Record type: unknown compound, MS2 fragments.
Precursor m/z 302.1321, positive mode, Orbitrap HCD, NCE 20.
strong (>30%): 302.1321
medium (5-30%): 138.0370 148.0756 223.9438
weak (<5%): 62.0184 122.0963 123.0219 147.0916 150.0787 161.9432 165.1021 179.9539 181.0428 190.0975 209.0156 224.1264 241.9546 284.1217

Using [M+H]+, the arithmetic 302.1321 - 1.0073 gives 301.1248 Da for M.
Only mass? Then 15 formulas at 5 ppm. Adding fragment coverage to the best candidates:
C16H19N3OS -0.2 ppm, 72%
C13H20FN3O2S -4.0 ppm, 72%
C9H16FN9S +4.9 ppm, 39%
Equal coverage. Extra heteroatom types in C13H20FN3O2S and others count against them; C16H19N3OS stands (-0.2 ppm, RDBE 9).
Interpreting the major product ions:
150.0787 C8H10N2O+, loss of C8H10NS
148.0756 C9H10NO+, loss of C7H10N2S
147.0916 C9H11N2+, loss of C7H9NOS
138.0370 C7H8NS+, loss of C9H12N2O
Record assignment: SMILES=c1(N(C)C)cccc(C(=O)NN=Cc2ccc(CC)s2)c1; formula=C16H19N3OS
